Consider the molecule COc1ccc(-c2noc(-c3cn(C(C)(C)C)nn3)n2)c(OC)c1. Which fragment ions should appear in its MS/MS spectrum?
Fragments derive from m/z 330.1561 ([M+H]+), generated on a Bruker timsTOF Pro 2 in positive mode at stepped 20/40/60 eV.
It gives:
177.067 100
246.088 89
164.071 88
231.065 52
96.020 31
274.094 30
216.041 24
Ion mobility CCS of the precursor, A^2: 187.6
